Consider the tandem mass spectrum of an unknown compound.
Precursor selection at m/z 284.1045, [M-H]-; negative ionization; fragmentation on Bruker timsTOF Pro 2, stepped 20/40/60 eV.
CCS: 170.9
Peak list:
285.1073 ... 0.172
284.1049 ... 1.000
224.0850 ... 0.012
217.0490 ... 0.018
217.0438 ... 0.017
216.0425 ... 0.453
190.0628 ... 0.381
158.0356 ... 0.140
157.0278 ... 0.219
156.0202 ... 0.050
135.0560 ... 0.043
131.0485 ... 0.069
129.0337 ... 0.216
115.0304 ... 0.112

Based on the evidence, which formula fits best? C15H15N3O3. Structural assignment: COC(=O)c1cccc2[nH]c(NC(=O)C3=CCCC3)nc12.
